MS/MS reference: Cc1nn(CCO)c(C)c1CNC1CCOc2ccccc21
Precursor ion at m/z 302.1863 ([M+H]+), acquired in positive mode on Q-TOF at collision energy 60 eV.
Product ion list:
68.050 <0.16> C4H6N+, 82.065 <0.26>, 97.076 <0.13> C5H9N2+, 105.070 <0.26> C8H9+, 108.069 <0.17> C6H8N2+, 109.076 <1.00> C6H9N2+, 133.065 <0.09> C9H9O+, 153.102 <0.24> C8H13N2O+
Ion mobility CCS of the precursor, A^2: 166.2
